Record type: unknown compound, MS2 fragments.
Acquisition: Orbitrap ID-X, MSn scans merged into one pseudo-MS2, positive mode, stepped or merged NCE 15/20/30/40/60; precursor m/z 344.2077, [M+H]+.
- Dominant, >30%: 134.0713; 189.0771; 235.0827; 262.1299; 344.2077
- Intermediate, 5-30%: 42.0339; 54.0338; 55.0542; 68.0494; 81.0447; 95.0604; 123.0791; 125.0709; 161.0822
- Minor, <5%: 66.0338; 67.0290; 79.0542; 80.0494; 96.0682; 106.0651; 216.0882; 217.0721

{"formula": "C18H25N5O2", "rdbe": "9", "groups": "amide, pyrazole, pyrimidine", "smiles": "C1CCCC(N(CC)C(=O)c2cc(=O)n(-c3nc(C)cc(C)n3)[nH]2)C1"}
